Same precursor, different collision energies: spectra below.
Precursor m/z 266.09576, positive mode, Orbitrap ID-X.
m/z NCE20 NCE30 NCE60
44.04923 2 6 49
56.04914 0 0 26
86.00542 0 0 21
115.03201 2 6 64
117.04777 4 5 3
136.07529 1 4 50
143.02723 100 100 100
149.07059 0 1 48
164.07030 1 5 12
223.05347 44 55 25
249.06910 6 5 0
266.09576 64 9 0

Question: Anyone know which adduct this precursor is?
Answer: [M+H]+
Question: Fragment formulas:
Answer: 223.05347 C10H11N2O2S+, 164.07030 C9H10NO2+, 143.02723 C5H7N2OS+, 136.07529 C8H10NO+, 115.03201 C4H7N2S+, 86.00542 C3H4NS+, 56.04914 C3H6N+, 44.04923 C2H6N+
Question: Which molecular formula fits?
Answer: C12H15N3O2S
Question: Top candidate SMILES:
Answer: COc1ccc(NC(=O)CSC2=NCCN2)cc1
